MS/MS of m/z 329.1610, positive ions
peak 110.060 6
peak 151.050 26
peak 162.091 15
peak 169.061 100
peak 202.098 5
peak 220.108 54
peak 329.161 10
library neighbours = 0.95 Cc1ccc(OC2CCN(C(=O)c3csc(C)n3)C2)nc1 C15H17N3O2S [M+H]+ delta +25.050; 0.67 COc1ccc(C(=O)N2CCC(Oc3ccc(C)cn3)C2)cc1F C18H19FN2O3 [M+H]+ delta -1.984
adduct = [M+H]+
neutral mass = 328.1535
formula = C17H20N4O3
fragments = 220.108 C11H14N3O2+, 202.098 C11H12N3O+, 162.091 C10H12NO+, 151.050 C7H7N2O2+, 110.060 C6H8NO+
smiles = Cc1cccc(OC2CCN(C(=O)c3cc4n(n3)CCCO4)C2)n1
instrument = Orbitrap ID-X
collision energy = 30% (normalized)
